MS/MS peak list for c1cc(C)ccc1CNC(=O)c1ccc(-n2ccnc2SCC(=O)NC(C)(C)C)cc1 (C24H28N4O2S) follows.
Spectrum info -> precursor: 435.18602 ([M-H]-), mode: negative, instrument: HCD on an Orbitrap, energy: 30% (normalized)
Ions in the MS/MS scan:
(57.97497,6.3)
(58.02910,13.9)
(97.99350,100.0)
(114.09144,25.1)
(116.04949,4.0)
(118.06522,10.2)
(173.01649,26.3)
(175.03215,11.1)
(256.07828,61.9)
(290.12753,2.9)
(296.07336,3.4)
(306.12198,4.6)
(320.08392,52.1)
(322.09976,82.8)
(336.11533,11.1)
(362.09463,4.0)
